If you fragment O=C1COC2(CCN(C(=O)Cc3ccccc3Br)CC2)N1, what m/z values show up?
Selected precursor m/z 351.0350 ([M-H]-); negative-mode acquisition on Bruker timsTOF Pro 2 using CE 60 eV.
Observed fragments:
      M/Z Rel. Int. assignment
  78.9189      0.97       Br-
  96.0464      1.00   C5H6NO-
  97.0775      0.21   C5H9N2-
 108.0451      0.23   C6H6NO-
 126.0553      0.19  C6H8NO2-
 155.0828      0.10 C7H11N2O2-
CCS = 180.4
